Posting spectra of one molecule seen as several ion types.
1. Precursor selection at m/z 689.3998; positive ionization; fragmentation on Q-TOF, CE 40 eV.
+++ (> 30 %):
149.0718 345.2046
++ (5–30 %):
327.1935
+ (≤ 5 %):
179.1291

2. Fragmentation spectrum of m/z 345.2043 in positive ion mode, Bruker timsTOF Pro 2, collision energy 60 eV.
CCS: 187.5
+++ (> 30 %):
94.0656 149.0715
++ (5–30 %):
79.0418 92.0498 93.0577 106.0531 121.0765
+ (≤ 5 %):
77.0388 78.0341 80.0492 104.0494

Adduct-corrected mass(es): 344.1963 from 689.3998 as [2M+H]+, 344.1970 from 345.2043 as [M+H]+.
formula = C17H24N6O2
fragments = from the [M+H]+ precursor, 149.0715 C8H9N2O+, 121.0765 C7H9N2+, 106.0531 C6H6N2+, 94.0656 C6H8N+, 79.0418 C5H5N+
smiles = CN(C)c1ccc(C(=O)NCC2CC(c3nncn3C)CC2O)cn1
